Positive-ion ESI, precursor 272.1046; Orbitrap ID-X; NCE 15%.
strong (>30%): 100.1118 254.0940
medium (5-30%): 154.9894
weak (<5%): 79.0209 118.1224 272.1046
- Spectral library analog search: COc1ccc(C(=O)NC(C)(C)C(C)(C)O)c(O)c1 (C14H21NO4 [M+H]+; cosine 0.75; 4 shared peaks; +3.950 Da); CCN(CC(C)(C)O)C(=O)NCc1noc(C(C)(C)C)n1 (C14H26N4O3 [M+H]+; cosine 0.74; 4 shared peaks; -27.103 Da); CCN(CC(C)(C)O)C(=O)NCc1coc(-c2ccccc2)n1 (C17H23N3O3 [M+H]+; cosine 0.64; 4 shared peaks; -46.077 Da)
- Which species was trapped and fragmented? [M+H]+
- Formula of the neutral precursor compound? C13H18ClNO3
- Rings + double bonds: 5
- Structure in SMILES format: c1(Cl)ccc(O)c(C(=O)N(CC)CC(C)(C)O)c1
